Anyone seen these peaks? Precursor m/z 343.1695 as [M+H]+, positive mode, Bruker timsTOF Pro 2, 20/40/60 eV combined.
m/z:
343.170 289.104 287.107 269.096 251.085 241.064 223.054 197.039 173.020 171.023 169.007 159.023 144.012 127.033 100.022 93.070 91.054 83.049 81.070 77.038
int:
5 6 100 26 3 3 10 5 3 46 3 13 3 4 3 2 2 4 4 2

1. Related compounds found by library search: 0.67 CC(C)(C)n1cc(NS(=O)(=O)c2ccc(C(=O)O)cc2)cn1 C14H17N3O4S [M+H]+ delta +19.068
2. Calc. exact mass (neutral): 342.1613
3. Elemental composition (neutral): C16H26N2O4S
4. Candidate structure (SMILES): Cc1nc(NCC(O)C2CCOCC2)sc1C(=O)OC(C)(C)C
